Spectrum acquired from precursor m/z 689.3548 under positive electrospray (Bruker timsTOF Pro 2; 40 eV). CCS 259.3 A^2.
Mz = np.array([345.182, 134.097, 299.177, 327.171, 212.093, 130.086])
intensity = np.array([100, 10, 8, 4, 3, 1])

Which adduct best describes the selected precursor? [2M+H]+
How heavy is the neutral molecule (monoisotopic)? 344.1736
Formula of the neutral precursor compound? C19H24N2O4
Identify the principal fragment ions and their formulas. 345.182 C19H25N2O4+; 327.171 C19H23N2O3+; 299.177 C18H23N2O2+; 134.097 C9H12N+
Does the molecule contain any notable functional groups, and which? carboxylic acid; amide; lactam; benzene ring
What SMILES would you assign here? Cc1cccc(N2CC(C(=O)NC3(C(=O)O)CCCC3)CC2=O)c1C
